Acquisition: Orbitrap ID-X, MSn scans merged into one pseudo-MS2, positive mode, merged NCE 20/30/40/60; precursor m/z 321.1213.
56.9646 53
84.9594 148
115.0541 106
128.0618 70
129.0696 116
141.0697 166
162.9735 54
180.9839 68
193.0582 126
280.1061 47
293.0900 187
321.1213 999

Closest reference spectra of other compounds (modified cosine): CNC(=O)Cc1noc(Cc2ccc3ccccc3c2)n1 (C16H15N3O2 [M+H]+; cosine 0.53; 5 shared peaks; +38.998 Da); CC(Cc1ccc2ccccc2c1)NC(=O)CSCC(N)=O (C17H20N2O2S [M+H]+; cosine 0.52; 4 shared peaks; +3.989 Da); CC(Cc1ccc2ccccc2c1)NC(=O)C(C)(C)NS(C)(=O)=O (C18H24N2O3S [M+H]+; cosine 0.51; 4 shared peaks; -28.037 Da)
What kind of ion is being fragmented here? [M+Na]+
Identify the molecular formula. C17H18N2O3
Give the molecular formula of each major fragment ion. 293.0900 C15H14N2NaO3+, 193.0582 C7H10N2NaO3+, 129.0696 C10H9+
